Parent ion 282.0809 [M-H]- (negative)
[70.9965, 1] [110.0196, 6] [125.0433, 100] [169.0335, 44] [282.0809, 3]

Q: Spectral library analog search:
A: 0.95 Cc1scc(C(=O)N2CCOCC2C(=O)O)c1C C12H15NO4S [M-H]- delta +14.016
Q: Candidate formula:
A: C13H17NO4S
Q: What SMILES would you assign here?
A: CCc1sc(C(=O)N2CCOCC2C(=O)O)cc1C
Q: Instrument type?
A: Bruker timsTOF Pro 2
Q: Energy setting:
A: 20/40/60 eV combined
Q: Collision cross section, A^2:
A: 171.2
